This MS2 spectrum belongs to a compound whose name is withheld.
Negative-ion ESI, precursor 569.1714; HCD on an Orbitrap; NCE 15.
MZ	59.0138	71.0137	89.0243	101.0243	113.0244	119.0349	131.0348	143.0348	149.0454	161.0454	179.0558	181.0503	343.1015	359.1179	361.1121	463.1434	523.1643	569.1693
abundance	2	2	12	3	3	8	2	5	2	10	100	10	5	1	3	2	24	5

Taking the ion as [M+HCOO]-, the neutral mass is 569.1714 - 44.9982 = 524.1732 Da.
Entry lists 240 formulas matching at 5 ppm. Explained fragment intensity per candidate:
C27H34Cl2O6 -0.1 ppm, 100%
C26H34ClO7P +0.2 ppm, 100%
C18H24N10O9 +0.8 ppm, 100%
C21H32O15 -1.8 ppm, 100%
Result: C21H32O15 (-1.8 ppm, RDBE 6). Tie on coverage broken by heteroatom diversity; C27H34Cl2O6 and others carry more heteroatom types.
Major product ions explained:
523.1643 C21H31O15-, loss of formic acid from the adduct (CH2O2)
181.0503 C9H9O4-, loss of C13H24O13
179.0558 C6H11O6-, loss of C16H22O11
161.0454 C6H9O5-, loss of C16H24O12
89.0243 C3H5O3-, loss of C19H28O14
The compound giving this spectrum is Melittoside, C21H32O15, SMILES C1=C(CO)C2C(OC3OC(CO)C(O)C(O)C3O)OC=CC2(OC2OC(CO)C(O)C(O)C2O)C1O.
Predicted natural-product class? Terpenoids; Monoterpenoids
What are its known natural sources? Rehmannia glutinosa, Volkameria inermis, among others
